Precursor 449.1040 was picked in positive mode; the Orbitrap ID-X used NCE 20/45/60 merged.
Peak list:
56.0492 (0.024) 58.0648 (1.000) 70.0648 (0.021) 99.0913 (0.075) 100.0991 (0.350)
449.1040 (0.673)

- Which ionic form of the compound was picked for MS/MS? [M+H]+
- Anyone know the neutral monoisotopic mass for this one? 448.0972
- Ion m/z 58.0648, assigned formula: C3H8N+
- Which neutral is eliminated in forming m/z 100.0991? C15H10ClN2O4S
- Best-fit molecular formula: C20H21ClN4O4S
- Rings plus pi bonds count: 12
- Proposed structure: COc1ccc(-c2nnc(-c3cc(S(=O)(=O)N4CCN(C)CC4)ccc3Cl)o2)cc1
- What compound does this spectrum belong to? 1-{4-CHLORO-3-[5-(4-METHOXYPHENYL)-1,3,4-OXADIAZOL-2-YL]BENZENESULFONYL}-4-METHYLPIPERAZINE
